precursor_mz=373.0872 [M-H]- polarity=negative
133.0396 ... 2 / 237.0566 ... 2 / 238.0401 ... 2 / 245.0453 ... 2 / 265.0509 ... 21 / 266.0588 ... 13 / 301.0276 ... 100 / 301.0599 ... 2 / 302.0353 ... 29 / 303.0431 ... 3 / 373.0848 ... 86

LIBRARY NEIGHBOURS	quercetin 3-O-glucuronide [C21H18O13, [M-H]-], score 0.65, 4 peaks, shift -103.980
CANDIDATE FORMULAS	C18H16ClFN4O2 (-0.3 ppm), C14H14F4N6S (+2.1 ppm), C14H22F3O4PS (+4.3 ppm); 70 CHNOPSFCl formulas within 5 ppm
FORMULA	C18H16ClFN4O2
SMILES	Nc1cc2c(Nc3ccc(F)c(Cl)c3)ncnc2cc1OC1CCOC1
INSTRUMENT	Orbitrap ID-X
COLLISION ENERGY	NCE 20/45/60 merged
